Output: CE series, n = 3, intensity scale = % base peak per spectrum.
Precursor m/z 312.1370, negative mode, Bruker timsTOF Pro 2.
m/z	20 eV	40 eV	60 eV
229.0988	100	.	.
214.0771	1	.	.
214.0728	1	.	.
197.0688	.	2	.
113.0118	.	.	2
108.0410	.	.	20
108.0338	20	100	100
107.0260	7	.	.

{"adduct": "[M-H-H2O]-", "fragments": "108.0338 C5H4N2O-", "formula": "C17H21N3O4", "smiles": "O(C)c1cc(NC(=O)c2cc(C(C)(C)C)nn2C)ccc1C(=O)O"}
